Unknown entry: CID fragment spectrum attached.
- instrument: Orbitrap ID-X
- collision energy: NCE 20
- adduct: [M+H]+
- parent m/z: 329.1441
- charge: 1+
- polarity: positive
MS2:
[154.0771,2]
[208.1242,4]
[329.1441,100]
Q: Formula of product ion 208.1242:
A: C11H15FN3+
Q: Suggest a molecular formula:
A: C14H21FN4O2S
Q: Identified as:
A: N-[1-(6-ethyl-5-fluoropyrimidin-4-yl)piperidin-4-yl]cyclopropanesulfonamide
Q: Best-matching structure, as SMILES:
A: CCc1ncnc(N2CCC(NS(=O)(=O)C3CC3)CC2)c1F
